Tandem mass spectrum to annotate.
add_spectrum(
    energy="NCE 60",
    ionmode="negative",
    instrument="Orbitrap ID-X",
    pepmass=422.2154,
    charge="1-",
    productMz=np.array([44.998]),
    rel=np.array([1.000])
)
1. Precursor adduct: [M+HCOO]-
2. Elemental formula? C17H27N7O3
3. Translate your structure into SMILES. CN(C)C(=O)NCCN(C)c1ncnc2c1ncn2CC(O)C1CCCO1
